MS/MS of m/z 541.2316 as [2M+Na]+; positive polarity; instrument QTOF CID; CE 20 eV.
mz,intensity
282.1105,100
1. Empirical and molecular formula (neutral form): C15H17NO3
2. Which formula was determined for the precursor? C30H34N2NaO6+
